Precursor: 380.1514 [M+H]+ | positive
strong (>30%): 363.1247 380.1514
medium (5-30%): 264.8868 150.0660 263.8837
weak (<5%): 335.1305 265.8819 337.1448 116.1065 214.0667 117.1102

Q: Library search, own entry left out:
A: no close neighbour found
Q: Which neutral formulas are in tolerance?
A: C12H28ClF2N5S2 (-0.4 ppm), C20H18FN5O2 (-0.9 ppm), C16H27Cl2F4N (-4.1 ppm); 47 CHNOPSFCl formulas within 5 ppm
Q: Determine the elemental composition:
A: C20H18FN5O2
Q: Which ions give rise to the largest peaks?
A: 363.1247 C20H16FN4O2+, 335.1305 C19H16FN4O+, 150.0660 C7H8N3O+
Q: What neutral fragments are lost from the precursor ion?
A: H3N (ammonia) to 363.1247, CH3NO (formamide (or NH3 + CO)) to 335.1305
Q: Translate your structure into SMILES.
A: COc1cccc(-c2cc(F)ccc2C2Cc3nc(N)nc(C)c3C(=O)N2)n1
Q: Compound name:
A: NVP-HSP990
Q: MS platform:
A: Orbitrap ID-X
Q: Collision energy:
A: 20% (normalized)
